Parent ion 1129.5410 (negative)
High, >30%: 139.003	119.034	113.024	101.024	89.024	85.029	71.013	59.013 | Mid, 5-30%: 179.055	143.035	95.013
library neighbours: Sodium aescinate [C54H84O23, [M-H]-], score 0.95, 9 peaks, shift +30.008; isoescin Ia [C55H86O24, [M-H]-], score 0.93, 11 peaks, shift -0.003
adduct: [M-H]-
neutral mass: 1130.5509
formula: C55H86O24
precursor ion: C55H85O24-
rdbe: 13
class: Lipids and lipid-like molecules > Prenol lipids > Terpene glycosides
np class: Terpenoids; Triterpenoids
name: beta-Escin
smiles: CC=C(C)C(=O)OC1C(OC(C)=O)C2(CO)C(O)CC3(C)C(=CCC4C5(C)CCC(OC6OC(C(=O)O)C(OC7OC(CO)C(O)C(O)C7O)C(O)C6OC6OC(CO)C(O)C(O)C6O)C(C)(CO)C5CCC43C)C2CC1(C)C
main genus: Aesculus
instrument: Orbitrap ID-X
collision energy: NCE 30
